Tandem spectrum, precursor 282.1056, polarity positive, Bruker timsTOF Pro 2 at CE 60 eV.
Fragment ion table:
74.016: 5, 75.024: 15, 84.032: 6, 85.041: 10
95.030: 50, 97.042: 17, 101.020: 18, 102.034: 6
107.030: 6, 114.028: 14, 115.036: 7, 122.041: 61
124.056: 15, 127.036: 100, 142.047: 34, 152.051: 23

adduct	[M+H]+
neutral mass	281.0976
formula	C13H13F2N3O2
smiles	C(=O)(COc1cnn(CC)c1)Nc1ccc(F)cc1F
